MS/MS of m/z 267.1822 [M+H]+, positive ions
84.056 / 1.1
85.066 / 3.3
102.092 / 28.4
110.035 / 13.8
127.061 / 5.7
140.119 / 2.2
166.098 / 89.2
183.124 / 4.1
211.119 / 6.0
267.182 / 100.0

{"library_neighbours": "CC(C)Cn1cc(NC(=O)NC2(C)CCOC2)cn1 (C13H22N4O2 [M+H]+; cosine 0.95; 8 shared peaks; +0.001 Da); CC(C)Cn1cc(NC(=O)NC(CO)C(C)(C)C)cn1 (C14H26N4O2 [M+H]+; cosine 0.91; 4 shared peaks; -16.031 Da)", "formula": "C13H22N4O2", "fragments": "211.119 C9H15N4O2+; 183.124 C8H15N4O+; 166.098 C8H12N3O+; 127.061 C4H7N4O+; 110.035 C4H4N3O+; 102.092 C5H12NO+; 85.066 C5H9O+", "smiles": "CC(C)Cn1cc(NC(=O)NC2CCOCC2)cn1", "instrument": "Bruker timsTOF Pro 2", "collision_energy": "20 eV", "ccs": "174.5"}
